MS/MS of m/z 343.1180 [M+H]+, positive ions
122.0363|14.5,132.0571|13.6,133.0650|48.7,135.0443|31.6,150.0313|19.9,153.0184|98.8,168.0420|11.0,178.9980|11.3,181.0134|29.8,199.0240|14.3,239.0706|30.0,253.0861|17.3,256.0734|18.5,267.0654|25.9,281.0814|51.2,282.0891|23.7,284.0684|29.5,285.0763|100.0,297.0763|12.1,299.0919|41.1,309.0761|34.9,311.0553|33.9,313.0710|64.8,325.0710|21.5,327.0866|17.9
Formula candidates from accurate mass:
C19H18O6 (+1.1 ppm), C12H24ClN2O5P (-1.2 ppm), C9H16F2N6O6 (+2.3 ppm), C12H21ClF2N4OS (+4.3 ppm); 40 CHNOPSFCl formulas within 5 ppm
Proposed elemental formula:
C19H18O6
Superclass/class:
O-methylated flavonoids
From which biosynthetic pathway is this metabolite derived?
Shikimates and Phenylpropanoids / Flavonoids
Compound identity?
Scutellarein tetramethyl ether
Propose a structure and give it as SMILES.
c12cc(OC)c(OC)c(OC)c1c(=O)cc(-c1ccc(OC)cc1)o2
Dominant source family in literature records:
Lamiaceae
Which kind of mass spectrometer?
Orbitrap ID-X
Energy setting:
60% (normalized)
